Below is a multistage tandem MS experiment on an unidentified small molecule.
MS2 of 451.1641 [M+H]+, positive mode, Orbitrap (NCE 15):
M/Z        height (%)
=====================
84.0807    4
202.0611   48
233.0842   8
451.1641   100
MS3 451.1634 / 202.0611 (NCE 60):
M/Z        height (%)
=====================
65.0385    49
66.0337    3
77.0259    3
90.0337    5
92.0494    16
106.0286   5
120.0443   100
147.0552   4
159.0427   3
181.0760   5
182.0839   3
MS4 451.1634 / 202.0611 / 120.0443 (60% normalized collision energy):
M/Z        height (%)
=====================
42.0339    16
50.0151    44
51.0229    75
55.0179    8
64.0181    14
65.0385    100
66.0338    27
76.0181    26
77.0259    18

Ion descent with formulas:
C23H24ClN6O2+, minus C13H16ClN3 gives C10H8N3O2+, minus C3H2N2O gives C7H6NO+
{"formula": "C23H23ClN6O2", "smiles": "COc1ccc(-n2nccn2)c(C(=O)N2CCCC2(C)c2nc3c(C)c(Cl)ccc3[nH]2)c1", "name": "Nemorexant"}
